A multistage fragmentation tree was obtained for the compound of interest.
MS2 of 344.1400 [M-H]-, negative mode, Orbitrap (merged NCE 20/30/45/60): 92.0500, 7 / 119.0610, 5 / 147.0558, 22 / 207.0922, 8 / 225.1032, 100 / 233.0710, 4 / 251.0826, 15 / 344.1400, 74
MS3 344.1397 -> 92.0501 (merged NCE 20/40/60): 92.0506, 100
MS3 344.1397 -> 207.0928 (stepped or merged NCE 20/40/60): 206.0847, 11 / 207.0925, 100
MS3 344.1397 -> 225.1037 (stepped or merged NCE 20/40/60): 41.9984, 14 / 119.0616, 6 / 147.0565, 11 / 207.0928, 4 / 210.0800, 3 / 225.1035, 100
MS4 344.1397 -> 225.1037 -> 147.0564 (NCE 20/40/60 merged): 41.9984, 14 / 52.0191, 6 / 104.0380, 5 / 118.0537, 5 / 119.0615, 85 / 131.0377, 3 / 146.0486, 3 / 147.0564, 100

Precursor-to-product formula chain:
C21H18N3O2- -(C15H12N2O2)-> C6H6N-
C21H18N3O2- -(C7H7NO2)-> C14H11N2-
C21H18N3O2- -(C7H5NO)-> C14H13N2O- -(C6H6)-> C8H7N2O-
Formula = C21H19N3O2
Smiles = Cc1cc(NC(=O)Nc2ccccc2)ccc1NC(=O)c1ccccc1
